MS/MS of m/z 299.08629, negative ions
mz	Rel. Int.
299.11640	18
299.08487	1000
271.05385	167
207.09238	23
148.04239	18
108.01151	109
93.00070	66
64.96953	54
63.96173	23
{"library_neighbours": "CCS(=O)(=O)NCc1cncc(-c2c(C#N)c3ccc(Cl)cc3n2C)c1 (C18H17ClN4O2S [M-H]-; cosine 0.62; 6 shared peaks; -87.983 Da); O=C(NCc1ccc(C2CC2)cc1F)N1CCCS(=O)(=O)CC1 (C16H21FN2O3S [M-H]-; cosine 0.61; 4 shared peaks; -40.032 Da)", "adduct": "[M-H]-", "neutral_mass": "300.0944", "candidate_formulas": "C9H16N8S2 (-1.2 ppm), C13H17FN2O3S (-2.7 ppm), C11H11F3N6O (-3.6 ppm); 23 CHNOPSFCl formulas within 5 ppm", "formula": "C13H17FN2O3S", "fragments": "271.05385 C11H12FN2O3S-, 108.01151 C2H6NO2S-, 93.00070 C2H5O2S-", "rdbe": "6", "smiles": "O=S(=O)(CC)NC1CCN(C(=O)c2ccc(F)cc2)C1", "name": "N-[1-(4-FLUOROBENZOYL)PYRROLIDIN-3-YL]ETHANE-1-SULFONAMIDE", "instrument": "Orbitrap ID-X", "collision_energy": "20% (normalized)"}
